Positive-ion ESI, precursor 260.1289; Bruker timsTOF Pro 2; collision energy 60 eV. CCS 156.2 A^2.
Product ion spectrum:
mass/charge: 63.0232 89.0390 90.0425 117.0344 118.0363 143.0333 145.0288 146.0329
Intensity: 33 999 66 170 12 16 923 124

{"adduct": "[M+H-H2O]+", "candidate_formulas": "C8H16F5N5 (-1.4 ppm), C15H19NO4 (+2.8 ppm), C13H16FN5O (-6.1 ppm), C15H20ClN3 (-8.6 ppm); 16 CHNOPSFCl formulas within 10 ppm", "formula": "C15H19NO4", "precursor_ion": "C15H18NO3+", "groups": "amide; alcohol; benzene ring; furan", "smiles": "CN(CC(C)(CO)CO)C(=O)c1coc2ccccc12", "name": "N-[3-hydroxy-2-(hydroxymethyl)-2-methylpropyl]-N-methyl-1-benzofuran-3-carboxamide"}
